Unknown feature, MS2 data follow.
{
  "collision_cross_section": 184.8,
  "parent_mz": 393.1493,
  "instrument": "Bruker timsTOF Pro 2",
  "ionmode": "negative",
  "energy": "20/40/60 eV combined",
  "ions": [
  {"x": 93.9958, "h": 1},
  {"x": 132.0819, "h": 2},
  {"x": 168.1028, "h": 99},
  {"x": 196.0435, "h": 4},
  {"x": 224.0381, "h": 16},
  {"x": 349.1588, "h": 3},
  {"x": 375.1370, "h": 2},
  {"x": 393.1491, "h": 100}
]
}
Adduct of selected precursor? [M-H]-
What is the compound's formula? C19H26N2O5S
Annotated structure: CNS(=O)(=O)c1ccc(CCC(=O)N2C(C(=O)O)CC3CCCCC32)cc1
